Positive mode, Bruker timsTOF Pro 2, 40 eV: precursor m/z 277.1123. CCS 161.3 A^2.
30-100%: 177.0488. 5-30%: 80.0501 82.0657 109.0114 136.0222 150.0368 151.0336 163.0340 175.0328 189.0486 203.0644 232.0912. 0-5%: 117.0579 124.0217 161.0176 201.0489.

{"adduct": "[M+H]+", "neutral_mass": "276.1045", "precursor_ion": "C13H17N4OS+", "fragments": "203.0644 C11H11N2S+; 189.0486 C10H9N2S+; 177.0488 C9H9N2S+; 163.0340 C8H7N2S+; 151.0336 C7H7N2S+; 136.0222 C7H6NS+; 82.0657 C5H8N+; 80.0501 C5H6N+", "formula": "C13H16N4OS", "groups": "amide; tertiary amine; aniline nitrogen; benzene ring; piperazine; thiazole", "smiles": "NC(=O)CN1CCN(c2nc3ccccc3s2)CC1"}
